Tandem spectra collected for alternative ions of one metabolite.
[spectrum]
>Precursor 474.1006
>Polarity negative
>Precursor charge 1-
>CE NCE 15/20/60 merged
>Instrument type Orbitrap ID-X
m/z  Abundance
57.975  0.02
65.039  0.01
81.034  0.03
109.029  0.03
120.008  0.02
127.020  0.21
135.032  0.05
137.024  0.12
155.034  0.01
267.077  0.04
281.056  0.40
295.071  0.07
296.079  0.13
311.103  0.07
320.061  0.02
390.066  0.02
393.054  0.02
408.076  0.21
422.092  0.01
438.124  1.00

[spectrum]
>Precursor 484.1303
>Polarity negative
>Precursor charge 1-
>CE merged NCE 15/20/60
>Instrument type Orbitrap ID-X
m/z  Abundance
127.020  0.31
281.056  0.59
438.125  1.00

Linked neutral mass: 439.1312 from 474.1006 as [M+Cl]-, 439.1321 from 484.1303 as [M+HCOO]-
Write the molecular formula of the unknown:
C21H21N5O4S
Assign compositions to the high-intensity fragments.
from the [M+Cl]- precursor, 438.124 C21H20N5O4S-
Translate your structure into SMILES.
COc1c(OC)cc(C(=O)Nc2ccc(-c3nn4c(CC)nnc4s3)cc2)cc1OC
